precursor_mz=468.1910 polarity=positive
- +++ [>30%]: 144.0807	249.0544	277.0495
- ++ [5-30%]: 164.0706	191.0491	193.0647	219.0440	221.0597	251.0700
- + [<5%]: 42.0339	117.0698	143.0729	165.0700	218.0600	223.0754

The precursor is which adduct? [M+H]+. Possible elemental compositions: C15H27ClF5N7O2 (+0.5 ppm), C21H27F6N3S (+1.6 ppm), C28H25N3O4 (-1.7 ppm), C16H36F2N3O4PS2 (-3.4 ppm); 117 CHNOPSFCl formulas within 5 ppm. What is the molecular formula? C28H25N3O4. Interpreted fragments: 277.0495 C17H9O4+, 251.0700 C16H11O3+, 249.0544 C16H9O3+, 221.0597 C15H9O2+, 219.0440 C15H7O2+, 193.0647 C14H9O+, 164.0706 C9H10NO2+, 144.0807 C10H10N+. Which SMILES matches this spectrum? C1(C(=O)NCCc2c[nH]c3ccccc23)c2ccccc2C(=O)N(C)C1c1ccc2c(c1)OCO2. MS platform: Orbitrap ID-X. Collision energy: NCE 60.
